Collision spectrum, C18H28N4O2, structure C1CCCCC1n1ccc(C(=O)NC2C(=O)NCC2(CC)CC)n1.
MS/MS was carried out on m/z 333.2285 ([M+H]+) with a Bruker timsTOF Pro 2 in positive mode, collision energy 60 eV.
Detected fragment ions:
- +++ (over 30%): 95.0240
- ++ (5 to 30%): 100.1123 140.1074
- + (up to 5%): 94.0403 95.0857 96.0446 97.1010 111.0679 112.1126 122.0972
CCS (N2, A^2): 185.1
